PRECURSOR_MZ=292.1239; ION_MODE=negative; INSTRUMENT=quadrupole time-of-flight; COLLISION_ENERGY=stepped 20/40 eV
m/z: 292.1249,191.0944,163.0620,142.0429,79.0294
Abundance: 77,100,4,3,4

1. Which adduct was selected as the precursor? [M-H]-
2. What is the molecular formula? C13H19N5OS
3. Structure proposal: CC(C)c1nsc(NC2CCOC2c2nccn2C)n1
